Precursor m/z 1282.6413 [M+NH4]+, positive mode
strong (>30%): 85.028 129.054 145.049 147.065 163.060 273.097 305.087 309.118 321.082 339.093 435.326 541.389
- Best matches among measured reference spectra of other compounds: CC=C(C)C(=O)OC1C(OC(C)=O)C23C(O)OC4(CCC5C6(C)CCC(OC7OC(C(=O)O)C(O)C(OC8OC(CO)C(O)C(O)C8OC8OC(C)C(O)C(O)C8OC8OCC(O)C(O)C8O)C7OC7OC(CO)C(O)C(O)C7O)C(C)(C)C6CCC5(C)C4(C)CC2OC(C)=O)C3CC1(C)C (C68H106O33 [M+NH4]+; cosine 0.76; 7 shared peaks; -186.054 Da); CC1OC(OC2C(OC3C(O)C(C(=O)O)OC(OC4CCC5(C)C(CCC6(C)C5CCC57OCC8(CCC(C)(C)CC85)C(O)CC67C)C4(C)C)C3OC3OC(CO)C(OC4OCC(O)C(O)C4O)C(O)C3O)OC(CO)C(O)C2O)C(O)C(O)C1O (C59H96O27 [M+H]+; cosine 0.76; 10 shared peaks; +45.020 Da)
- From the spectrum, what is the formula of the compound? C60H96O28
- Major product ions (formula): 339.093 C12H19O11+; 321.082 C12H17O10+; 309.118 C12H21O9+; 163.060 C6H11O5+; 147.065 C6H11O4+; 145.049 C6H9O4+; 129.054 C6H9O3+; 85.028 C4H5O2+
- Identify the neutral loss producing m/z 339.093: C48H81NO17
- Best-matching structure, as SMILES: C1(O)C(OC2CCC3(C)C(CCC4(C)C3CC=C3C5CC(C)(C)C(OC(C)=O)C(OC(=O)C(C)C)C5(CO)C(O)C(O)C34C)C2(C)C)OC(C)C(OC2OC(C(=O)O)C(O)C(OC3OC(CO)C(O)C(O)C3OC3OC(CO)C(O)C(O)C3O)C2O)C1O
- Which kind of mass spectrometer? Orbitrap ID-X, MSn scans merged into one pseudo-MS2
- Which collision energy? merged NCE 15/20/40/60
